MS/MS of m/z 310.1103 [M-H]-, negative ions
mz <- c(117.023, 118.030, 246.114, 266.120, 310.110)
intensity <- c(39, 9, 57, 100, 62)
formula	C15H18FNO5
fragments	266.120 C14H17FNO3-; 118.030 C7H4NO-
rdbe	7
smiles	COCC1(NC(=O)c2ccc(C(=O)O)cc2F)CCOCC1
name	3-fluoro-4-{[4-(methoxymethyl)oxan-4-yl]carbamoyl}benzoic acid
instrument	Bruker timsTOF Pro 2
collision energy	20 eV
ccs	179.9
